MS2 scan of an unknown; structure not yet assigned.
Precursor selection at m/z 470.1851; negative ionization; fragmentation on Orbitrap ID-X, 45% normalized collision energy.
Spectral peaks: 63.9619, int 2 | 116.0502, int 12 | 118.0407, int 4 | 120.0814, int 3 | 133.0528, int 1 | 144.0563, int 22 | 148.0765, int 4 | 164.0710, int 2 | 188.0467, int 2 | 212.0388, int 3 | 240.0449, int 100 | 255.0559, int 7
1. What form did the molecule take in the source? [M-H]-
2. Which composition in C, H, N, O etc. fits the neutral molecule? C23H29N5O4S
3. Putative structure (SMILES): CCc1ccccc1NC(=O)C1CCCCN1S(=O)(=O)c1ccc2c(c1)nnn2CCOC
4. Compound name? N-(2-ethylphenyl)-1-{[1-(2-methoxyethyl)-1H-1,2,3-benzotriazol-5-yl]sulfonyl}piperidine-2-carboxamide
